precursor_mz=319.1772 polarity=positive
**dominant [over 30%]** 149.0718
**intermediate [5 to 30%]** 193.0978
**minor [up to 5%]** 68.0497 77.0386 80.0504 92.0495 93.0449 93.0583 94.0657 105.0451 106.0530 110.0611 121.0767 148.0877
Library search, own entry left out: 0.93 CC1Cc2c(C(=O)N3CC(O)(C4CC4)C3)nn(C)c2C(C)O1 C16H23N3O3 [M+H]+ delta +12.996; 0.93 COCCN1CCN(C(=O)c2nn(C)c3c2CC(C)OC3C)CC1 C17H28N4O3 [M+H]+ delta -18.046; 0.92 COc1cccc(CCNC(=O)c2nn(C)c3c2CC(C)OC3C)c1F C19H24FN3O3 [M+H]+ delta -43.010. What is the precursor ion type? [M+H]+. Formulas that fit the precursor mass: C16H22N4O3 (+2.3 ppm), C14H24F2N4S (+3.0 ppm), C15H27ClN2O3 (-3.4 ppm), C11H23ClN8O (+5.0 ppm), C13H26N4O3S (-8.3 ppm); 24 CHNOPSFCl formulas within 10 ppm. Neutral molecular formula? C16H22N4O3. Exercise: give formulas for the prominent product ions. 193.0978 C10H13N2O2+, 149.0718 C8H9N2O+, 94.0657 C6H8N+, 80.0504 C5H6N+, 68.0497 C4H6N+. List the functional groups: amide, pyrazole. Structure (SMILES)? Cc1noc(C)c1CNC(=O)c1nn(C)c2c1CC(C)OC2C. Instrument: Bruker timsTOF Pro 2. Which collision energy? 60 eV. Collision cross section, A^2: 182.4.
